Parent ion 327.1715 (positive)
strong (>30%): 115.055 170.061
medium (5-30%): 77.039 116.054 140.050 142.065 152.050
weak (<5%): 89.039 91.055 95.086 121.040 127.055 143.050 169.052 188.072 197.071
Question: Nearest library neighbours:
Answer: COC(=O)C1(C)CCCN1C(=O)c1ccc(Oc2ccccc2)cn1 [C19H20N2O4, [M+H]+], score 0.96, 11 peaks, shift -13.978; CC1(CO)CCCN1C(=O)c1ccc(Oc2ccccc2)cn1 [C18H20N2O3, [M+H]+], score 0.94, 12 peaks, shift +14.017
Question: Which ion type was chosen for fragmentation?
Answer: [M+H]+
Question: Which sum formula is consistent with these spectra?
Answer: C19H22N2O3
Question: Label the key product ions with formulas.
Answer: 170.061 C11H8NO+; 152.050 C11H6N+; 142.065 C10H8N+; 140.050 C10H6N+; 77.039 C6H5+
Question: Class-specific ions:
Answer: 77.039 = phenyl
Question: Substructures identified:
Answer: amide; benzene ring; pyridine
Question: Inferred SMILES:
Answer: C1CC(C(C)NC(=O)c2ccc(Oc3ccccc3)cn2)CCO1
Question: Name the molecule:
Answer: N-[1-(oxan-4-yl)ethyl]-5-phenoxypyridine-2-carboxamide
Question: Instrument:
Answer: Bruker timsTOF Pro 2
Question: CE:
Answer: 60 eV
Question: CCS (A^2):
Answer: 184.7
